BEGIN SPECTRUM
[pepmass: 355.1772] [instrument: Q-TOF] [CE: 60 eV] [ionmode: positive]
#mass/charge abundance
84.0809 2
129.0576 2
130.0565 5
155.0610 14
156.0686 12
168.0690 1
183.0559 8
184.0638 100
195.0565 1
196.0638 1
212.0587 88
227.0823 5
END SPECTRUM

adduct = [M+H]+
formula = C19H22N4O3
smiles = COc1ccccc1Nc1ncccc1C(=O)NC1CCCCNC1=O
